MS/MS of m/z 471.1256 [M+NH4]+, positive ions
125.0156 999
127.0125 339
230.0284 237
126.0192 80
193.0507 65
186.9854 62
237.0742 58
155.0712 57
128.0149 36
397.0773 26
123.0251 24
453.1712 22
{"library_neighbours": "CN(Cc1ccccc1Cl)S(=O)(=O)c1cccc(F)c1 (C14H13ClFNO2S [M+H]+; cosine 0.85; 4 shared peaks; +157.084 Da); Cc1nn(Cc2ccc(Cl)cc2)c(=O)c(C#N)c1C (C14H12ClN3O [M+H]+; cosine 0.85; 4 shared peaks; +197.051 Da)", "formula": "C20H21ClFN3O4S", "rdbe": "11", "smiles": "CCNS(=O)(=O)c1ccc(F)c(C(=O)N2CCN(Cc3cccc(Cl)c3)C(=O)C2)c1", "instrument": "Bruker timsTOF Pro 2", "collision_energy": "40 eV", "ccs": "199.2"}
